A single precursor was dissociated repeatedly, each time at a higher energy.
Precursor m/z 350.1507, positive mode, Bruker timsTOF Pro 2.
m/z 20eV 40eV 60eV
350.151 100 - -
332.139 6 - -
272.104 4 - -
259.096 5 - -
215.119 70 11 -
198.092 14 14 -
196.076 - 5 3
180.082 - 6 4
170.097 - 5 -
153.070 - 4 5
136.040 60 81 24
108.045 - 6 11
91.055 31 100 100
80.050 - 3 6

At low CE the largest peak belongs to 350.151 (C20H20N3O3+); by high CE, 91.055 (C7H7+) is largest.
Question: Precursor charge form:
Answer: [M+H]+
Question: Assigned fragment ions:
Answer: 215.119 C13H15N2O+, 198.092 C13H12NO+, 136.040 C7H6NO2+, 108.045 C6H6NO+, 91.055 C7H7+
Question: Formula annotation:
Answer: C20H19N3O3
Question: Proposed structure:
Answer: c1(OCc2ccccc2)cc(CNC(=O)c2ccc(C)[nH]c2=O)ccn1
